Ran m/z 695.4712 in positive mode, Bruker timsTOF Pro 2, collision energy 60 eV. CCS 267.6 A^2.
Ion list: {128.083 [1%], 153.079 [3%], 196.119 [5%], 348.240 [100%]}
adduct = [2M+H]+
formula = C18H29N5O2
smiles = CCC(CC1CCCC1)C(=O)N(C)Cc1nnc2n1CCN(C)C2=O
